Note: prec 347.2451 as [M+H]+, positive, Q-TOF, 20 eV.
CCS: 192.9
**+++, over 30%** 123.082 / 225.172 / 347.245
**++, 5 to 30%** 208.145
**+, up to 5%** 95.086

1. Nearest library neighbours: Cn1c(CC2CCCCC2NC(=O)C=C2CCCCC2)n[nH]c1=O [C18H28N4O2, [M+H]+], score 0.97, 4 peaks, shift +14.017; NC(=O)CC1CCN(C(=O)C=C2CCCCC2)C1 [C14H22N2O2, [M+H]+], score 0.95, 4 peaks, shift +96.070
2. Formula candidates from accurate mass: C17H35N2O3P (-2.0 ppm), C19H30N4O2 (+2.7 ppm), C16H31F5N2 (-8.4 ppm); 16 CHNOPSFCl formulas within 10 ppm
3. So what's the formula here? C19H30N4O2
4. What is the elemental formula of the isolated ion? C19H31N4O2+
5. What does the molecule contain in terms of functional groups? amide
6. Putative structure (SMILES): Cn1nc(CC2CCCCC2NC(=O)C=C2CCCCC2)n(C)c1=O
